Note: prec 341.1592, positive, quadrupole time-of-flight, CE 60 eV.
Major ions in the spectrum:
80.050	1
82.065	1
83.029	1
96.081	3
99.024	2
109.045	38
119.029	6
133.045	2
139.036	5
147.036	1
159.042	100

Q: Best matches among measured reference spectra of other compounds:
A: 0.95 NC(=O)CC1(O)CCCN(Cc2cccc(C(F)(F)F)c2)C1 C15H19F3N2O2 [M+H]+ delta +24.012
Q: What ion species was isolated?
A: [M+H]+
Q: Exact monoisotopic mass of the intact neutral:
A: 340.1511
Q: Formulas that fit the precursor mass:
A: C11H25N4O6P (+2.2 ppm), C16H19F3N4O (+2.4 ppm), C10H24N6O5S (-2.8 ppm), C15H24ClF3N2O (-2.9 ppm); 49 CHNOPSFCl formulas within 10 ppm
Q: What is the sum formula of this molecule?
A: C16H19F3N4O
Q: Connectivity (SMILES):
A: n1ccn(CC2(O)CCCN(Cc3cccc(C(F)(F)F)c3)C2)n1
